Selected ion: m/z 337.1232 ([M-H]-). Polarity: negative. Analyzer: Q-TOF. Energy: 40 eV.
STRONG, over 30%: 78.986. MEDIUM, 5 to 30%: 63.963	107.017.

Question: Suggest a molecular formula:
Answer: C16H22N2O4S
Question: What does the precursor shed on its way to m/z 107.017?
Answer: C13H14N2O2
Question: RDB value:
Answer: 7
Question: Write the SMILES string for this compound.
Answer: CCS(=O)(=O)CC(=O)NC1CCN(C(=O)c2ccccc2)CC1
